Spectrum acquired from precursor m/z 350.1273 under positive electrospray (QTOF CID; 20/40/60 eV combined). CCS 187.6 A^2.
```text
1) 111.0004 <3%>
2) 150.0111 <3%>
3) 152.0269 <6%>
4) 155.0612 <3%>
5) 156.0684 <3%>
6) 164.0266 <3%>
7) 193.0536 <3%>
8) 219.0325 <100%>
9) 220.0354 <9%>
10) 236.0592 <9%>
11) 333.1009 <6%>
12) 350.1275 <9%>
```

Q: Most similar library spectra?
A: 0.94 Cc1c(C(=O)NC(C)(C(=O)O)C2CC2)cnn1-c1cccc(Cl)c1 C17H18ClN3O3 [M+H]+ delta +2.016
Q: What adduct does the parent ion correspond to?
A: [M+H]+
Q: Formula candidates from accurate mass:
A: C14H21ClFN3O4 (-1.3 ppm), C17H20ClN3O3 (+2.0 ppm), C14H21ClF5NO (-9.0 ppm); 81 CHNOPSFCl formulas within 10 ppm
Q: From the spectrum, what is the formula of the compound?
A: C17H20ClN3O3
Q: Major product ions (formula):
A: 333.1009 C17H18ClN2O3+; 236.0592 C11H11ClN3O+; 219.0325 C11H8ClN2O+
Q: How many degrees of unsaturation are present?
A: 9
Q: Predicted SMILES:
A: Cc1c(C(=O)NC2(CO)CCOCC2)cnn1-c1cccc(Cl)c1
Q: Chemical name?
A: 1-(3-chlorophenyl)-N-[4-(hydroxymethyl)oxan-4-yl]-5-methyl-1H-pyrazole-4-carboxamide
